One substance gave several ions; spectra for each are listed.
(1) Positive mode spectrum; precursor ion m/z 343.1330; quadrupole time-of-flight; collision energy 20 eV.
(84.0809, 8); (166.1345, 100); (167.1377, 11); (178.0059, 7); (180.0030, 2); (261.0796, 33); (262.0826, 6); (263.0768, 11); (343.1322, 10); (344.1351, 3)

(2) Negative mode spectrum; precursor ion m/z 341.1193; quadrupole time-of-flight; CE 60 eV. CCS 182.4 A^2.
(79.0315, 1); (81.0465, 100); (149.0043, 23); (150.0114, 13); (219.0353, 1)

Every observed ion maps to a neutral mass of 342.1257 from 343.1330 as [M+H]+, 342.1266 from 341.1193 as [M-H]-.
1. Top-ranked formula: C18H19ClN4O
2. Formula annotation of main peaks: from the [M-H]- precursor, 150.0114 C8H5ClN-, 149.0043 C8H4ClN-, 81.0465 C4H5N2-
3. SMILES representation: Cc1cnn(CC2CCCN2C(=O)c2c[nH]c3cc(Cl)ccc23)c1
